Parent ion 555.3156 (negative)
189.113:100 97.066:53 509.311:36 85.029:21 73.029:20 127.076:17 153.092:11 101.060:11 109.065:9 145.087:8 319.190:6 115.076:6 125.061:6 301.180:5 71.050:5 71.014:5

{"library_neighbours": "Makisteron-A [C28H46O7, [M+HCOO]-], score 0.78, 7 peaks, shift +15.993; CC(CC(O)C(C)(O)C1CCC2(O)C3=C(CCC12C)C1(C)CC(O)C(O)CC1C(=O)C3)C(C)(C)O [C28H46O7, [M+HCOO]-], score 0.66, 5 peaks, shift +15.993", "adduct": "[M+HCOO]-", "formula": "C28H46O8", "instrument": "Orbitrap ID-X", "collision_energy": "stepped or merged NCE 20/30/60"}
